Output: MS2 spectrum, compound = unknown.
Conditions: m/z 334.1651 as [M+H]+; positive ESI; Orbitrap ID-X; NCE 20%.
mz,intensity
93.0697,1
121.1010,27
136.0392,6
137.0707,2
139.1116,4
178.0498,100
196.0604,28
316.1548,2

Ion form [M+H]+; neutral M computed as 334.1651 - 1.0073 = 333.1578.
19 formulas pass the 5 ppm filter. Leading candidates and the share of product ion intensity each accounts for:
C9H25FN5O5P +0.3 ppm, 59%
C18H23NO5 +0.6 ppm, 99%
C16H25F2NO2S +1.3 ppm, 98%
C18H23NO5 accounts for the largest share of fragment intensity and is selected (+0.6 ppm, RDBE 8).
Major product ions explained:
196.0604 C9H10NO4+, loss of C9H14O
178.0498 C9H8NO3+, loss of C9H16O2
139.1116 C9H15O+, loss of C9H9NO4
136.0392 C7H6NO2+, loss of C11H18O3
121.1010 C9H13+, loss of C9H11NO5
Verdict: 5-(acetyloxy)-2-[(3-cyclohexylpropanoyl)amino]benzoic acid, formula C18H23NO5, SMILES CC(=O)Oc1ccc(NC(=O)CCC2CCCCC2)c(C(=O)O)c1.
